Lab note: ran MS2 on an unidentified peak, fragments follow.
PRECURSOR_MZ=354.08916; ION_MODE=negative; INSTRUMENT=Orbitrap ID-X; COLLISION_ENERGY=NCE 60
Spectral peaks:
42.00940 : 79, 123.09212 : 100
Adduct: [M+Cl]-
Formula: C15H18ClN5O
Groups: amide; benzene ring; aryl chloride
Smiles: n1nnc(CNC(=O)c2ccccc2Cl)n1C1CCCCC1
